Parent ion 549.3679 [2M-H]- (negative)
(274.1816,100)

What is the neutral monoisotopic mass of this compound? 275.1885
Anyone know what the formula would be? C17H25NO2
Which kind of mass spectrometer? Bruker timsTOF Pro 2
Energy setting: stepped 20/40/60 eV
Collision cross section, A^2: 241.4
